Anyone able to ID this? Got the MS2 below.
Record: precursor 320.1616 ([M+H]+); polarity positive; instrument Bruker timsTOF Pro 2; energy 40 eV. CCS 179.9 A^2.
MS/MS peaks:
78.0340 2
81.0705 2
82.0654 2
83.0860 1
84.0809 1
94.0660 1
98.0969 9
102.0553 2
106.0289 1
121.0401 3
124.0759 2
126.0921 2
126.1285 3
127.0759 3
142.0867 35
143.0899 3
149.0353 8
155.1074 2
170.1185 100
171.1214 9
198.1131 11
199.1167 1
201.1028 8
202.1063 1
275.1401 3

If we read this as [M+H]+, the neutral should be 320.1616 - 1.0073 = 319.1543 Da.
Candidates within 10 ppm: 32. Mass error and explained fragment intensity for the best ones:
C16H21N3O4 +3.5 ppm, 93%
C10H22N7O3P +6.7 ppm, 90%
C13H25N3O4S -7.1 ppm, 89%
We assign C16H21N3O4, which fits the MS/MS peaks best (+3.5 ppm; RDBE = 8).
With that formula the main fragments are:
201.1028 C12H13N2O+, loss of C4H9NO3
198.1131 C10H16NO3+, loss of C6H6N2O
170.1185 C9H16NO2+, loss of C7H6N2O2
142.0867 C7H12NO2+, loss of C9H10N2O2
98.0969 C6H12N+, loss of C10H10N2O4
Substructure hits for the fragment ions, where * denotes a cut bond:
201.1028 *c1ccc(C(=O)N2CCC(*)(C)CC2)cn1
198.1131 *C(=O)N1CCC(C)(C(=O)OCC)CC1
170.1185 *N1CCC(C)(C(=O)OCC)CC1
142.0867 *OC(=O)C1(C)CCN(*)CC1
On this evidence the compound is ethyl 1-(6-carbamoylpyridine-3-carbonyl)-4-methylpiperidine-4-carboxylate (C16H21N3O4), SMILES CCOC(=O)C1(C)CCN(C(=O)c2ccc(C(N)=O)nc2)CC1.
